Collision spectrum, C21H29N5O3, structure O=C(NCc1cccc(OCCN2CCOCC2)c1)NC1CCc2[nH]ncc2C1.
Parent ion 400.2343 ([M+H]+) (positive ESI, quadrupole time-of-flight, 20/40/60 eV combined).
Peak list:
84.0811 : 3 "C5H10N+", 94.0652 : 3 "C6H8N+"
112.0761 : 13 "C6H10NO+", 114.0916 : 29 "C6H12NO+"
121.0764 : 23 "C7H9N2+", 138.1029 : 5 "C7H12N3+"
164.0826 : 3 "C8H10N3O+", 220.1335 : 18 "C13H18NO2+"
237.1600 : 10 "C13H21N2O2+", 263.1393 : 18 "C14H19N2O3+"
400.2351 : 100 "C21H30N5O3+"
